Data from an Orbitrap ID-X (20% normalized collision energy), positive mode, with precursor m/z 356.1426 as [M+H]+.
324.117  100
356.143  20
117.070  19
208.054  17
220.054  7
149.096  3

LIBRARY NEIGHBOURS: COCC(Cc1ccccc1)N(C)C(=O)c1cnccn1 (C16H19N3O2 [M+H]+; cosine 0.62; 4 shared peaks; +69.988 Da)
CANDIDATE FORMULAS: C19H21N3O2S (-0.4 ppm), C17H15F2N7 (-1.1 ppm), C14H22ClN7S (+2.1 ppm), C12H18FN9OS (+4.0 ppm); 36 CHNOPSFCl formulas within 5 ppm
FORMULA: C19H21N3O2S
GROUPS: methoxy, thioether, benzene ring
SMILES: COC(CSc1n[nH]c(-c2ccc(OC)cc2)n1)Cc1ccccc1
